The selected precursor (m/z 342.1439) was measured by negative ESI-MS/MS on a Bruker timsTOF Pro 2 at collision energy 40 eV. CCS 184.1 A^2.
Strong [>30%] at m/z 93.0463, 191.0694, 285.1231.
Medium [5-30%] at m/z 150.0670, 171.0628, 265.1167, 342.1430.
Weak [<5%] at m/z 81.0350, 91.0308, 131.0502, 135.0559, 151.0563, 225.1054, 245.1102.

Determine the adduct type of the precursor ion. [M-H]-
Which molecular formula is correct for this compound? C16H20F3N3O2
Annotation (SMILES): CNC(=O)c1cccc(NC(=O)CC2CCC(C(F)(F)F)CC2)n1
